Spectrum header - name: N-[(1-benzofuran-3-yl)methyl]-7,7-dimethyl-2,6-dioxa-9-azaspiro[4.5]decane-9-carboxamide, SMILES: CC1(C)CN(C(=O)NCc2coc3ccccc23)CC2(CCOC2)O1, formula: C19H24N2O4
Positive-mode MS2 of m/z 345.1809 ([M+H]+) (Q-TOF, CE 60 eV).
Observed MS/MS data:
strong (>30%): 131.050 [C9H7O+] 103.054 [C8H7+]
medium (5-30%): 77.039 [C6H5+] 84.081 [C5H10N+]
weak (<5%): 83.050 [C5H7O+] 124.112 [C8H14N+] 82.066 [C5H8N+] 94.066 [C6H8N+] 108.081 [C7H10N+]
